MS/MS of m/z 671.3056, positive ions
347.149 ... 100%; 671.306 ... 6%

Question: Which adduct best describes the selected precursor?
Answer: [2M+Na]+
Question: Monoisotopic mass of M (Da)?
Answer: 324.1586
Question: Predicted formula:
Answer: C18H20N4O2
Question: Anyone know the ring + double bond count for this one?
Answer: 11
Question: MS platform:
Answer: Bruker timsTOF Pro 2
Question: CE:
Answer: 20 eV
Question: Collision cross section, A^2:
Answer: 262.1
